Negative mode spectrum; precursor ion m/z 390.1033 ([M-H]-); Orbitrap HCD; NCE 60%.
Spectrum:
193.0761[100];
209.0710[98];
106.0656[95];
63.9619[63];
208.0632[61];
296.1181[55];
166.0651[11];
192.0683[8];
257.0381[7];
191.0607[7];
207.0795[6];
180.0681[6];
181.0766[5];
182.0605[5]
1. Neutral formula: C20H17N5O2S
2. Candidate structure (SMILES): Cc1ccccc1NS(=O)(=O)c1ccc(-c2ccc(-n3cnnn3)cc2)cc1
